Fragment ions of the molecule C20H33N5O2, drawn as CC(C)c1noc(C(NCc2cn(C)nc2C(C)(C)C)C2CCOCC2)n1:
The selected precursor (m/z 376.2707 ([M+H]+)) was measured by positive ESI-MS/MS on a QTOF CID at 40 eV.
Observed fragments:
<pre>
95.061, int 2 C5H7N2+;
97.076, int 5 C5H9N2+;
109.077, int 12 C6H9N2+;
123.092, int 2 C7H11N2+;
151.123, int 100 C9H15N2+
</pre>
